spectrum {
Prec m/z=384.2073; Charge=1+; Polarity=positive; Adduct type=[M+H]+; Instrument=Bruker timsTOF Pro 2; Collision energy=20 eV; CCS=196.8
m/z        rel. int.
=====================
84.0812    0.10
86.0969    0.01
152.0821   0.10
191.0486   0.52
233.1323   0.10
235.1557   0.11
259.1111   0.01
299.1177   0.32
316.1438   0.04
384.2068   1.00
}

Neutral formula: C17H29N5O3S
Proposed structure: CCCn1cc(NC(=O)N2CCCC(S(=O)(=O)NC3CCCC3)C2)cn1
What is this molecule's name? 3-(cyclopentylsulfamoyl)-N-(1-propyl-1H-pyrazol-4-yl)piperidine-1-carboxamide
